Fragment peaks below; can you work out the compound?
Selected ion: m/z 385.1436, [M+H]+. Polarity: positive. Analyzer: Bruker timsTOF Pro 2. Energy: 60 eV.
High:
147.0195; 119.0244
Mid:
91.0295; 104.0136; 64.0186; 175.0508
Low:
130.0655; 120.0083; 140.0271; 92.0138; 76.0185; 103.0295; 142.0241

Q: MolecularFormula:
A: C20H21ClN4O2
Q: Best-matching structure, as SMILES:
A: CCc1noc2ncc(C(=O)N3CCCN(c4ccccc4Cl)CC3)cc12
